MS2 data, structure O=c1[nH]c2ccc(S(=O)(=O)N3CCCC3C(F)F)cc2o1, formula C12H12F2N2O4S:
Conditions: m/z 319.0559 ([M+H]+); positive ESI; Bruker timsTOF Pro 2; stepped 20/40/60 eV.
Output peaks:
above 30% of base peak: 197.9865,134.0243,122.0780,106.0290,78.0341. 5-30%: 319.0562,150.0196,120.0624.
Ion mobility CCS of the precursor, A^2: 162.8
